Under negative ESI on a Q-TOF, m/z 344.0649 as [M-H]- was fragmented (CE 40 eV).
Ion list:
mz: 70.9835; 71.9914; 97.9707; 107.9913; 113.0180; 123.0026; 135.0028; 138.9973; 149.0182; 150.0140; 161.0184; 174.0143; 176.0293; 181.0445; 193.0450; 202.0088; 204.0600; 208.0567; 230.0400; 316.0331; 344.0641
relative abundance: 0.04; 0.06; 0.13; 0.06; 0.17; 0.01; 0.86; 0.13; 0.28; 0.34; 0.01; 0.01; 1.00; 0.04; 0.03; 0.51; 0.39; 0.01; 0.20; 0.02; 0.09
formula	C15H15N5OS2
precursor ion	C15H14N5OS2-
smiles	Cc1nscc1NC(=O)C1CCCN1c1ncnc2sccc12
